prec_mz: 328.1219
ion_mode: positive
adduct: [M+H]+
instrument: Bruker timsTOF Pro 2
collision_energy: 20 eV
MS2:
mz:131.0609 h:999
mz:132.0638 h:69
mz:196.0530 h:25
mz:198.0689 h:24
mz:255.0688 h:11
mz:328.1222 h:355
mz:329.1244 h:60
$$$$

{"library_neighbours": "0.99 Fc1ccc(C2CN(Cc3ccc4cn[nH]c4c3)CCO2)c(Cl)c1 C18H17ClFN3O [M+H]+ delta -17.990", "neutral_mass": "327.1138", "formula": "C18H18ClN3O", "fragments": "131.0609 C8H7N2+", "name": "6-{[2-(3-chlorophenyl)morpholin-4-yl]methyl}-1H-indazole", "smiles": "Clc1cccc(C2CN(Cc3ccc4cn[nH]c4c3)CCO2)c1"}
